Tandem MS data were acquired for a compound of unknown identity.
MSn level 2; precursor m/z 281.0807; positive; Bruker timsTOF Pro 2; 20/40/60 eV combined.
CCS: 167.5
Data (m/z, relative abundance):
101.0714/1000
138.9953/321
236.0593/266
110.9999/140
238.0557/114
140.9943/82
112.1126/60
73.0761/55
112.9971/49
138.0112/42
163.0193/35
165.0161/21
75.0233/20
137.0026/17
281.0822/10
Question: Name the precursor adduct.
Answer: [M+H]+
Question: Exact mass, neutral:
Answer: 280.0727
Question: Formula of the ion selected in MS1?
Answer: C12H14ClN4O2+
Question: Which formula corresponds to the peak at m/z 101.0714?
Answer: C4H9N2O+
Question: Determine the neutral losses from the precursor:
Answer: CH3NO (formamide (or NH3 + CO)) to 236.0593
Question: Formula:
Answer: C12H13ClN4O2
Question: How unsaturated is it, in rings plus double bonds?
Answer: 8
Question: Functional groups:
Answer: amide; tertiary amine; benzene ring; aryl chloride
Question: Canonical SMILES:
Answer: CN(CC(N)=O)Cc1noc(-c2ccc(Cl)cc2)n1
